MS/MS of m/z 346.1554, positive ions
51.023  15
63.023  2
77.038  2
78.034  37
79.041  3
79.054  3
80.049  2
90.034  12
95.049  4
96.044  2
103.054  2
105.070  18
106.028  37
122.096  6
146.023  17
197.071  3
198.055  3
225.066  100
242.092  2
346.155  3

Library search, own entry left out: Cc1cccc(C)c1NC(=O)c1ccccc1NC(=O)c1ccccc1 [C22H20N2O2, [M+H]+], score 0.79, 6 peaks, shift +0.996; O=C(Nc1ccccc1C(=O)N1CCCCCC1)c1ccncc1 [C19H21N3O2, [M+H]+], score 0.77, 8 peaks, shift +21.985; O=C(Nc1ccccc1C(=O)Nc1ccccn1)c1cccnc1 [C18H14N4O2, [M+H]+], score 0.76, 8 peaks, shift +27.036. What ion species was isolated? [M+H]+. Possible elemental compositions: C10H24FN5O5S (-0.3 ppm), C21H19N3O2 (+1.1 ppm), C19H24NO3P (-3.6 ppm); 32 CHNOPSFCl formulas within 5 ppm. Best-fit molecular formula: C21H19N3O2. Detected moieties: amide; benzene ring; pyridine. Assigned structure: CC(NC(=O)c1ccccc1NC(=O)c1cccnc1)c1ccccc1. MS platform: Orbitrap ID-X, MSn scans merged into one pseudo-MS2. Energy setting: merged NCE 15/20/40/60.
